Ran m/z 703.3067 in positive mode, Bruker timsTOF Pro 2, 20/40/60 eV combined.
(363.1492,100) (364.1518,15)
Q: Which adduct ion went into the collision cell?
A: [2M+Na]+
Q: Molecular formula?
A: C20H21FN2O2
Q: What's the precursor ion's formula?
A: C40H42F2N4NaO4+
